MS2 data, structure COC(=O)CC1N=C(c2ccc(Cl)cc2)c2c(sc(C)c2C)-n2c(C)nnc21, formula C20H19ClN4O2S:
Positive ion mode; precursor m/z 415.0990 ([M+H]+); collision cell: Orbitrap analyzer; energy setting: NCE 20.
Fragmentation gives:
above 30% of base peak: 119.085 383.073 [C19H16ClN4OS+] 415.099 [C20H20ClN4O2S+] | 5-30%: 135.080 342.070 | below 5%: 246.069 [C12H12N3OS+] 341.062 [C17H14ClN4S+] 355.078 [C18H16ClN4S+]
